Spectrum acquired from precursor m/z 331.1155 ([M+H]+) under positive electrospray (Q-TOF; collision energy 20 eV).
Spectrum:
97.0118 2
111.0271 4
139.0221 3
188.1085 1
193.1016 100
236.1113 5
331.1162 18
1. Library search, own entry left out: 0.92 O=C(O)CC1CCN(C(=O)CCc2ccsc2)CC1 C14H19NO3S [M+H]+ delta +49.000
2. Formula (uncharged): C14H22N2O3S2
3. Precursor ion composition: C14H23N2O3S2+
4. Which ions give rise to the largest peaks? 236.1113 C13H18NOS+; 193.1016 C7H17N2O2S+; 111.0271 C6H7S+
5. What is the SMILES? CS(=O)(=O)NCC1CCCCN1C(=O)CCc1ccsc1
